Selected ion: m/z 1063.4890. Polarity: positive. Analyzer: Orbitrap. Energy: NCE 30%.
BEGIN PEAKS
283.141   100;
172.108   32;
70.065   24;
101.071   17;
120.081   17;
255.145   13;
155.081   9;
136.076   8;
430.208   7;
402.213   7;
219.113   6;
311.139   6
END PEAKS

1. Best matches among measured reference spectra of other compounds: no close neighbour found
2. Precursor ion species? [M+H]+
3. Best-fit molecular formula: C54H66N10O13
4. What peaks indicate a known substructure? 136.076 = tyrosine immonium; 120.081 = phenylalanine immonium; 70.065 = pyrrolinium (proline/pyrrolidine immonium)
5. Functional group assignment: carboxylic acid, amide, phenol, alcohol, primary amine, benzene ring, pyrrolidine
6. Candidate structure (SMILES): CC(NC(=O)C(Cc1ccccc1)NC(=O)C(CCC(N)=O)NC(=O)CNC(=O)C1CCCN1C(=O)C(Cc1ccccc1)NC(=O)C(N)Cc1ccc(O)cc1)C(=O)NC(Cc1ccccc1)C(=O)NC(CO)C(=O)O
7. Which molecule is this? chemerin C-terminal peptide
